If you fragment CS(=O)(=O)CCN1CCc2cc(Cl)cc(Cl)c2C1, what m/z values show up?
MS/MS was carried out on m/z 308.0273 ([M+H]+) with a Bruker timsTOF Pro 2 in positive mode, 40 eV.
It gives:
136.0433 23 C4H10NO2S+
178.0428 7 C10H9ClN+
179.0498 4 C10H10ClN+
184.9926 4 C9H7Cl2+
187.0084 4 C9H9Cl2+
200.0035 12 C9H8Cl2N+
214.0190 100 C10H10Cl2N+
228.0348 12 C11H12Cl2N+
